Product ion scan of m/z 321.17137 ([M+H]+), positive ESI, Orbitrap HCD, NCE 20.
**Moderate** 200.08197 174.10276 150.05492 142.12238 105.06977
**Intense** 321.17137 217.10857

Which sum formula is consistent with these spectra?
C19H20N4O
Structure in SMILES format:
c1ccc(C(C)NC(=O)NCc2ccccc2-n2ccnc2)cc1
